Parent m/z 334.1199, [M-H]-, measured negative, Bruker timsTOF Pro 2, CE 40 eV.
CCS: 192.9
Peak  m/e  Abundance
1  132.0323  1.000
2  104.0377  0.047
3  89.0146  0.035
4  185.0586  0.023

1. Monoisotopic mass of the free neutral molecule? 335.1270
2. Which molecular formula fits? C19H17N3O3
3. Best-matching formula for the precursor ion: C19H16N3O3-
4. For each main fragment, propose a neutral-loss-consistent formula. 132.0323 C7H4N2O-, 104.0377 C6H4N2-, 89.0146 C5HN2-
5. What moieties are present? nitrile, benzene ring, pyridine
6. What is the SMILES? CCOc1ccc(-c2nc(Cn3ccc(C)c(C#N)c3=O)co2)cc1
